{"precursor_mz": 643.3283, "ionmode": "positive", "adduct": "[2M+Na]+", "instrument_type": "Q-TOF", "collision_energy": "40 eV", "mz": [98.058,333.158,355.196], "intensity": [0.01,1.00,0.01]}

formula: C16H23FN2O3
smiles: CC(CO)NC(=O)NC(C)c1ccc(OCC2CC2)c(F)c1
